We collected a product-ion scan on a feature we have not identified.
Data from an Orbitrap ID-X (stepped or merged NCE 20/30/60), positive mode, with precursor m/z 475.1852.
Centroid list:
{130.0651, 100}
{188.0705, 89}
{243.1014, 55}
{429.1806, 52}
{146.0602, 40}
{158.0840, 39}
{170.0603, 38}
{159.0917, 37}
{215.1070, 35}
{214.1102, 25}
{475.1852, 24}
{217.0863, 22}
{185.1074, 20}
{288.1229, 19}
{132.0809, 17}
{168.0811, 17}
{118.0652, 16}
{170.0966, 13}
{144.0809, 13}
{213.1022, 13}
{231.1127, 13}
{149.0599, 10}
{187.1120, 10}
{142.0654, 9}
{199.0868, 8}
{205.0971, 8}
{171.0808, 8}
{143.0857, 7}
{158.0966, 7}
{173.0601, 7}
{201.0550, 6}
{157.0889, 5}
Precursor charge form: [M+H]+. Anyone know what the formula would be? C27H26N2O6. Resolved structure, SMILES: O=C(O)C(Cc1c[nH]c2ccccc12)NC(=O)C(C)Oc1ccc2c3c(c(=O)oc2c1)CCCC3.
